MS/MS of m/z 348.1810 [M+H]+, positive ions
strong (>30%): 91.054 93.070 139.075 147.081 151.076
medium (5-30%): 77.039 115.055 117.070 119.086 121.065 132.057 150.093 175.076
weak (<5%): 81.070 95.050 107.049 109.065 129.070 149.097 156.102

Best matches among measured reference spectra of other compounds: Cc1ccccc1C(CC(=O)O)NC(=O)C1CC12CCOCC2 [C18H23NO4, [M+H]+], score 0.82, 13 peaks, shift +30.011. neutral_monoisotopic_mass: 347.1733. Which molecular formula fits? C19H25NO5. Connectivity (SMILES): COc1cccc(C(C)(CC(=O)O)NC(=O)C2CC23CCOCC3)c1. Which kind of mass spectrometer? Bruker timsTOF Pro 2. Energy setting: 40 eV. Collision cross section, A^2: 180.0.
